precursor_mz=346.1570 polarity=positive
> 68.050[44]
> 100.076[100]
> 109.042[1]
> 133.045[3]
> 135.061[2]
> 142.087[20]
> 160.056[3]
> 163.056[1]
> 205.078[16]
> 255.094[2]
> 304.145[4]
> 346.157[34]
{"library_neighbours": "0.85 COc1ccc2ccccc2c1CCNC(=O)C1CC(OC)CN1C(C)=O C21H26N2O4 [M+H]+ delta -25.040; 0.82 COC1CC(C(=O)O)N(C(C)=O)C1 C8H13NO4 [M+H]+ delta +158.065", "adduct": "[M+H]+", "candidate_formulas": "C13H24ClN7S (-1.5 ppm), C18H20FN3O3 (+2.5 ppm), C16H17F2N7 (-4.7 ppm); 58 CHNOPSFCl formulas within 10 ppm", "formula": "C18H20FN3O3", "precursor_ion": "C18H21FN3O3+", "fragments": "142.087 C7H12NO2+; 100.076 C5H10NO+; 68.050 C4H6N+", "groups": "amide, methoxy, benzene ring, pyrrolidine, aryl fluoride", "smiles": "COC1CC(c2nnc(C3CC3c3ccc(F)cc3)o2)N(C(C)=O)C1", "instrument": "Bruker timsTOF Pro 2", "collision_energy": "20/40/60 eV combined", "ccs": "187.1"}
